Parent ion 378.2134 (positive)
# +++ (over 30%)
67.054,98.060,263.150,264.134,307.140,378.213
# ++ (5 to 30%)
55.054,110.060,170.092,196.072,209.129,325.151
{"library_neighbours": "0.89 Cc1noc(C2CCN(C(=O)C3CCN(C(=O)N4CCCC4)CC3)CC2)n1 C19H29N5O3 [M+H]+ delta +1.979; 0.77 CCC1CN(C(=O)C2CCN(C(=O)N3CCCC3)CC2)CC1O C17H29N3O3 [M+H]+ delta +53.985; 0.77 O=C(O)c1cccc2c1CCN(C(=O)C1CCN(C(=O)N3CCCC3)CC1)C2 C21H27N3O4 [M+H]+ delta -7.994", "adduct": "[M+H]+", "formula": "C18H27N5O4", "precursor_ion": "C18H28N5O4+", "smiles": "O=C(C1CCN(C(=O)N2CCCC2)CC1)N1CCC(c2n[nH]c(=O)o2)CC1", "instrument": "Orbitrap ID-X, MSn scans merged into one pseudo-MS2", "collision_energy": "NCE 20/30/40/60 merged"}
